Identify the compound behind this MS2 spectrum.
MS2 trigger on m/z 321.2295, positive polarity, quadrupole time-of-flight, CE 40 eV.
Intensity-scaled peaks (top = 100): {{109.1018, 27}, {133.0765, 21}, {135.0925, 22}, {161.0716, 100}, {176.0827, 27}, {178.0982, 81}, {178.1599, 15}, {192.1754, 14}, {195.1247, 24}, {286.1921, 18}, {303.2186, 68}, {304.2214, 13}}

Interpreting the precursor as [M+H]+ gives M = 321.2295 - 1.0073, i.e. 320.2222 Da.
A 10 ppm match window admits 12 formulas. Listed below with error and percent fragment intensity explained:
C17H28N4O2 +3.1 ppm, 93%
C17H36OS2 +4.6 ppm, 21%
C12H29ClN8 +5.8 ppm, 31%
C10H25FN10O +7.9 ppm, 29%
C22H28N2 -9.4 ppm, 23%
Peak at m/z 303.2186: consistent with C17H27N4O+ from C17H28N4O2, impossible for C12H29ClN8.
Final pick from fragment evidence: C17H28N4O2, at +3.1 ppm, RDBE 6.
Explained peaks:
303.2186 C17H27N4O+, loss of water (H2O)
178.0982 C9H12N3O+, loss of C8H17NO
176.0827 C9H10N3O+, loss of C8H19NO
161.0716 C9H9N2O+, loss of C8H20N2O
109.1018 C8H13+, loss of C9H16N4O2
Portions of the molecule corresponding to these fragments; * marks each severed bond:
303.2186 *C1(CN2CCCCC2c2[nH]ncc2C(N)=O)CCC(C)CC1
176.0827 *C(=O)c1cn[nH]c1C1CCCCN1*
109.1018 *CC1(*)CCC(C)CC1
Confirmed: CC1CCC(O)(CN2CCCCC2c2[nH]ncc2C(N)=O)CC1 (C17H28N4O2).
